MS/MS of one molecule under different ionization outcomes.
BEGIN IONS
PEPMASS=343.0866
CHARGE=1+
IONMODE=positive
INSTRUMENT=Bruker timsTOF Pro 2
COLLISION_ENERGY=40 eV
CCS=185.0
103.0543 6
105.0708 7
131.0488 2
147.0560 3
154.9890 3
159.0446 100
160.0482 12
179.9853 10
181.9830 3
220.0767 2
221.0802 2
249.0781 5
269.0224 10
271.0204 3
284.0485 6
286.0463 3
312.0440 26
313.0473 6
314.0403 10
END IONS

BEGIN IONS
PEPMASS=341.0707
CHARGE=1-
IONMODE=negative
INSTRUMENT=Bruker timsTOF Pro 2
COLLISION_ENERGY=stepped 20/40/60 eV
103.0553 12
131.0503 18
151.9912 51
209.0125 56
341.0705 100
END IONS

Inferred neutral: 342.0793 from 343.0866 as [M+H]+; 342.0780 from 341.0707 as [M-H]-
Formula	C18H15ClN2O3
Fragments	from the [M-H]- precursor, 209.0125 C9H6ClN2O2-; 151.9912 C7H3ClNO-; 131.0503 C9H7O-; 103.0553 C8H7-
Smiles	CNC(=O)c1cc(NC(=O)c2oc3ccccc3c2C)ccc1Cl
